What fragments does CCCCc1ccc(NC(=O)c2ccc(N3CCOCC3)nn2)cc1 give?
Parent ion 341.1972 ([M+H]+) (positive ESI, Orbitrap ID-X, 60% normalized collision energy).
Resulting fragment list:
44.049, int 16 C2H6N+
56.049, int 24 C3H6N+
65.038, int 18
79.029, int 10 C4H3N2+
81.045, int 8 C4H5N2+
86.060, int 11 C4H8NO+
91.054, int 20 C7H7+
92.049, int 100 C6H6N+
95.060, int 37
106.065, int 26 C7H8N+
120.056, int 8 C6H6N3+
122.071, int 25 C6H8N3+
131.060, int 20 C8H7N2+
136.076, int 77 C8H10NO+
148.112, int 36 C10H14N+
164.071, int 69
184.112, int 15
297.172, int 9 C17H21N4O+
341.197, int 12 C19H25N4O2+
